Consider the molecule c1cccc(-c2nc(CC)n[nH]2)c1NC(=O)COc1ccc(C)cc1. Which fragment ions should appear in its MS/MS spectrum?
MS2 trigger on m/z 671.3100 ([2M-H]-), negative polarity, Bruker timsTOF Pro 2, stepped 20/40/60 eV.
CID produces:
MAJOR (> 30 %): 187.0991 [C10H11N4-]; 335.1520 [C19H19N4O2-]. MODERATE (5–30 %): 107.0500 [C7H7O-]; 227.0929 [C12H11N4O-]. MINOR (≤ 5 %): 197.0857.
CCS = 248.8
